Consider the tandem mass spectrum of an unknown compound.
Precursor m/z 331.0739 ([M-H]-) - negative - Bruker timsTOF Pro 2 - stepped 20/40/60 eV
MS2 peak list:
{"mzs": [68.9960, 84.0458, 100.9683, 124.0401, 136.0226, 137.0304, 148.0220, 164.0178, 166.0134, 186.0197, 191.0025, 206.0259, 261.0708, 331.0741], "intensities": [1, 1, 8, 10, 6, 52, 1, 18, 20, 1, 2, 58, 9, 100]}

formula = C14H15F3N2O2S
groups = amide, thioether, benzene ring, trifluoromethyl
smiles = N(CC(=O)Nc1ccc(C)cc1SC(F)(F)F)C(=O)C1CC1
